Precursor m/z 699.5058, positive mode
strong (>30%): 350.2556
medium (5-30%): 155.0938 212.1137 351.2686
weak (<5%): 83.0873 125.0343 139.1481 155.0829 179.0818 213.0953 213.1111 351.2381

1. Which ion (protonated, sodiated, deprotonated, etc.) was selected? [2M+H]+
2. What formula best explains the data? C18H31N5O2
3. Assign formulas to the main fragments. 350.2556 C18H32N5O2+, 212.1137 C8H14N5O2+, 155.0938 C6H11N4O+, 83.0873 C6H11+
4. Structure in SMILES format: CNC(=O)Cn1cc(NC(=O)CNC2CCCCC2C(C)(C)C)cn1
5. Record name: 2-[(2-tert-butylcyclohexyl)amino]-N-{1-[(methylcarbamoyl)methyl]-1H-pyrazol-4-yl}acetamide
6. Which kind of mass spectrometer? Bruker timsTOF Pro 2
7. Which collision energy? stepped 20/40/60 eV
8. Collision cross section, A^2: 272.2
